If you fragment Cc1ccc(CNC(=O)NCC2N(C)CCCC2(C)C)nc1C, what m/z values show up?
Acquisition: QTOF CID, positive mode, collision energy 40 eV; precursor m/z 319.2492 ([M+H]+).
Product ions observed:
Minor (0-5%): 109.101. Intermediate (5-30%): 120.081 / 137.108 / 140.144 / 163.086. Dominant (30-100%): 183.150.
Ion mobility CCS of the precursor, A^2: 179.5
